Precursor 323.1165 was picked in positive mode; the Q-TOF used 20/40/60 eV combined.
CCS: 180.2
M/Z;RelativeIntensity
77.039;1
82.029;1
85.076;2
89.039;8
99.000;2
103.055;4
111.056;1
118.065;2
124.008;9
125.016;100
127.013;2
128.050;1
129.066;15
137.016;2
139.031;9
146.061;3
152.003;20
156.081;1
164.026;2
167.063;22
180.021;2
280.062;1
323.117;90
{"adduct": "[M+H]+", "formula": "C16H19ClN2O3", "smiles": "CC(C)C(C(=O)N1CC2(CNC(=O)O2)C1)c1cccc(Cl)c1"}
